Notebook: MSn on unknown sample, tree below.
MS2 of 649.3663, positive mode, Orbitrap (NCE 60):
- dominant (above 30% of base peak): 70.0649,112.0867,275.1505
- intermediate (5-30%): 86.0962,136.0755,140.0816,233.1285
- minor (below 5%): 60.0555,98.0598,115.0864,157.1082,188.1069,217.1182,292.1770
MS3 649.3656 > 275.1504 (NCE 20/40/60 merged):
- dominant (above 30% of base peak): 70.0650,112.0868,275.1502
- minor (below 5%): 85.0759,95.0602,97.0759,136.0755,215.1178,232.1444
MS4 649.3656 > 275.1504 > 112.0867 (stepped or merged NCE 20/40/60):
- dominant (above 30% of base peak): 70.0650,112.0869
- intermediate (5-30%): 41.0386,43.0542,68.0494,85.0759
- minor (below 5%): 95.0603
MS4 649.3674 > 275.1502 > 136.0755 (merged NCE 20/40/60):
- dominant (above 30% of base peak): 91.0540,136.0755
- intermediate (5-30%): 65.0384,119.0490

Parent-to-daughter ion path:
C30H49N8O8+ -(C16H30N4O6)-> C14H19N4O2+ -(C9H9NO2)-> C5H10N3+
C30H49N8O8+ -(C16H30N4O6)-> C14H19N4O2+ -(C6H9N3O)-> C8H10NO+
{"adduct": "[M+H]+", "formula": "C30H48N8O8", "class": "Organic Polymers > Polypeptides", "smiles": "c1cc(O)ccc1CC(NC(=O)C(N)CCCN=C(N)N)C(=O)NC(CC(C)C)C(=O)N1CCCC1C(=O)NC(C(=O)O)C(C)O", "name": "proctolin"}
